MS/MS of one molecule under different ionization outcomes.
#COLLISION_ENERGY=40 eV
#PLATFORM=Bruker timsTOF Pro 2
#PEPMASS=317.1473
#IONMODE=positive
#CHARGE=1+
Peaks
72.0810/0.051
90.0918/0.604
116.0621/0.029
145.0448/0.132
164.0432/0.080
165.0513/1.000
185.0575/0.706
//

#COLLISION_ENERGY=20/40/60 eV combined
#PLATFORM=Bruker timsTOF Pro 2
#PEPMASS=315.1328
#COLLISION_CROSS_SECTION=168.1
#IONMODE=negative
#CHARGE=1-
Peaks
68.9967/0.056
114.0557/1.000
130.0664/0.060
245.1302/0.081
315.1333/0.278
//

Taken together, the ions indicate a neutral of 316.1400 from 317.1473 as [M+H]+, 316.1401 from 315.1328 as [M-H]-.
Write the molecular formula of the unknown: C15H19F3N2O2. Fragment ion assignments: from the [M+H]+ precursor, 185.0575 C10H8F3+; 165.0513 C10H7F2+; 164.0432 C10H6F2+; 145.0448 C10H6F+; 90.0918 C4H12NO+. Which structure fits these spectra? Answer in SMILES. CCC(CO)NC(=O)NC1(C(F)(F)F)CCc2ccccc21.
